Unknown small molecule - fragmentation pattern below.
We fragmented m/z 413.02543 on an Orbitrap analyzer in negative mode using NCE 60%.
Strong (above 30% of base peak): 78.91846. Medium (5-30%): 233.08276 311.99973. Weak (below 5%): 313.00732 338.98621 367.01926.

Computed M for [M+HCOO]-: 413.02543 - 44.9982 = 368.0272
Elemental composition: C17H13BrN4O, -0.1 ppm, RDBE 13.
Annotated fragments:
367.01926 C17H12BrN4O-, loss of formic acid from the adduct (CH2O2)
233.08276 C14H9N4-, loss of C4H5BrO3
78.91846 Br-, loss of C18H14N4O3; bromide
Give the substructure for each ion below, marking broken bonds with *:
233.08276 *Nc1ccc2ncnc(Nc3cccc(*)c3)c2c1
State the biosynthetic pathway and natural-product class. Alkaloids > Anthranilic acid alkaloids
Natural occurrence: Homo sapiens
Answer: C17H13BrN4O, C=CC(=O)Nc1ccc2ncnc(Nc3cccc(Br)c3)c2c1
